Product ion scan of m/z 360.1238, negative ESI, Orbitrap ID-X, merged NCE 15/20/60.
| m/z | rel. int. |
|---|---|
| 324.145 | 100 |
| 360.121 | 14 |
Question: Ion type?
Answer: [M+Cl]-
Question: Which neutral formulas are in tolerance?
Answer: C9H21ClFN9O (+0.7 ppm), C17H19N5O2 (+1.6 ppm), C9H20F5N5O2 (+2.1 ppm); 15 CHNOPSFCl formulas within 5 ppm
Question: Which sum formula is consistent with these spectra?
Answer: C17H19N5O2
Question: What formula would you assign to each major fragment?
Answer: 324.145 C17H18N5O2-
Question: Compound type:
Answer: Organoheterocyclic compounds > Isoquinolines and derivatives > Isoquinoline quinones
Question: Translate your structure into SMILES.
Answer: NCCNc1ccc(NCCN)c2c1C(=O)c1ccncc1C2=O
Question: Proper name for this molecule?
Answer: Pixantrone
